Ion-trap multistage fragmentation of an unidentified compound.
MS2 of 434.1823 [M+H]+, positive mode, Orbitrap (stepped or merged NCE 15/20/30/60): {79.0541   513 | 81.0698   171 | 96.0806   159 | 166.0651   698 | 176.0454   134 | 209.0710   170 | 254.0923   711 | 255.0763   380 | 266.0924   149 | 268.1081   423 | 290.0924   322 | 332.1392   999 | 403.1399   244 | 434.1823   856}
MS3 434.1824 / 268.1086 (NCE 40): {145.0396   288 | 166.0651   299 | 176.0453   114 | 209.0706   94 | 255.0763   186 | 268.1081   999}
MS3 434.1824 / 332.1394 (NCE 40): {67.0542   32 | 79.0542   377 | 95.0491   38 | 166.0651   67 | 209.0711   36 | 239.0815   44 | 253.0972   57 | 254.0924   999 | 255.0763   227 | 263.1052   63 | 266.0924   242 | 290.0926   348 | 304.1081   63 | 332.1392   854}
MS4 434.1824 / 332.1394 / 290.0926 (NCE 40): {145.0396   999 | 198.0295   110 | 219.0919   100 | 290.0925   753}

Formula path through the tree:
C23H24N5O4+, minus C8H10N2O2 gives C15H14N3O2+
C23H24N5O4+, minus C3H6N2O2 gives C20H18N3O2+, minus C3H6 gives C17H12N3O2+
Formula: C23H23N5O4
Smiles: Cc1ccc(-c2cc(C(=O)NCC3CCCC34NC(=O)NC4=O)c3c(C)noc3n2)cc1
